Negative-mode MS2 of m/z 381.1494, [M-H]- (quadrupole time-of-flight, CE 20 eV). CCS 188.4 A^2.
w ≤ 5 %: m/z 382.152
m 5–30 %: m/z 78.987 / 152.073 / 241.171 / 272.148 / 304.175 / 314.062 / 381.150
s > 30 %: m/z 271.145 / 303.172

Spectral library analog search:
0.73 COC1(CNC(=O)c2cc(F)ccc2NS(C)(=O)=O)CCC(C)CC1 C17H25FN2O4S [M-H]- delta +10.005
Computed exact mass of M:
382.1562
Formula:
C18H26N2O5S
Peak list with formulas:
303.172 C17H23N2O3-; 271.145 C16H19N2O2-; 152.073 C8H10NO2-; 78.987 CH3O2S-
What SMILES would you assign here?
COC(=O)C1(NC(=O)CN(c2ccccc2C)S(C)(=O)=O)CCCCC1
